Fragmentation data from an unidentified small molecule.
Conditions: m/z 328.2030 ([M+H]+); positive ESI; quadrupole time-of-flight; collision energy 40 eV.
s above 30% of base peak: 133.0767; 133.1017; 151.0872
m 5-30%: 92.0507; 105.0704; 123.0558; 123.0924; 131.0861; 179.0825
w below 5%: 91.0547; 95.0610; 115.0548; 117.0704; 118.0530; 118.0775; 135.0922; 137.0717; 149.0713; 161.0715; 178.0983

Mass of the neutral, [M+H]+ basis: 328.2030 - 1.0073 = 327.1957 Da
Note: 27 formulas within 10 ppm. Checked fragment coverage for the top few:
C16H26FN3O3 -0.3 ppm, 96%
C19H25N3O2 +3.2 ppm, 96%
C16H29N3O2S -7.1 ppm, 94%
Rather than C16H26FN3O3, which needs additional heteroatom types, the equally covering C19H25N3O2 is selected (+3.2 ppm, RDBE 9).
Sub-formulas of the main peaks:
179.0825 C9H11N2O2+, loss of C10H15N
151.0872 C8H11N2O+, loss of C11H15NO
133.1017 C10H13+, loss of C9H13N3O2
133.0767 C8H9N2+, loss of C11H17NO2
131.0861 C10H11+, loss of C9H15N3O2
123.0924 C7H11N2+, loss of C12H15NO2
123.0558 C6H7N2O+, loss of C13H19NO
105.0704 C8H9+, loss of C11H17N3O2
92.0507 C6H6N+, loss of C13H20N2O2
What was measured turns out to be Cc1cc(C)cc(C(C)NC(=O)c2cn(C)nc2C2CCOC2)c1, i.e. C19H25N3O2.
